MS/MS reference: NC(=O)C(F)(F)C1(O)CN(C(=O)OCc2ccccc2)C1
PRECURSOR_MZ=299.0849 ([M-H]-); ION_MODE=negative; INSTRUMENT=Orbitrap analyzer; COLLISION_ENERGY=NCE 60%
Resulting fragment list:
41.9981:100 64.0188:28 84.0250:14 132.9976:9 50.0031:9 128.0148:3 57.0140:2 84.9963:2 53.9980:2
